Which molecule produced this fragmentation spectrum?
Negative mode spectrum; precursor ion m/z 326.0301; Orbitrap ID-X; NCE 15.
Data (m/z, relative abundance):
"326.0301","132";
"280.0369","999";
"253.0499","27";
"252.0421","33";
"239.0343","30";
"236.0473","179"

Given [M-H]-, one obtains M = 326.0301 + 1.0073 = 327.0374 Da.
Exam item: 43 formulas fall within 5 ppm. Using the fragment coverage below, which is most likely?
C14H11F2NO4S -0.9 ppm, 98%
C8H10F5NO7 -1.1 ppm, 98%
C16H9NO7 -1.6 ppm, 98%
C8H11ClFN5O6 -2.5 ppm, 98%
Result: C16H9NO7 (-1.6 ppm, RDBE 13). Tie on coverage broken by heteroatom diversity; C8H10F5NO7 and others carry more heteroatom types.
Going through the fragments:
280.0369 C16H8O5-, loss of a nitro radical (NO2)
252.0421 C15H8O4-, loss of CNO3
239.0343 C14H7O4-, loss of C2HNO3
236.0473 C15H8O3-, loss of CNO4
Each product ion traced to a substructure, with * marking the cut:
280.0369 *c1cc2ccc(O)cc2c2c3c(cc(C(=O)O)c12)OCO3
236.0473 *c1cc2c(c3c1c(*)cc1ccc(O)cc13)OCO2
Which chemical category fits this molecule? Benzenoids > Phenanthrenes and derivatives
Compound: Aristolochic acid C. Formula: C16H9NO7. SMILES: O=C(O)c1cc2c(c3c1c([N+](=O)[O-])cc1ccc(O)cc13)OCO2.
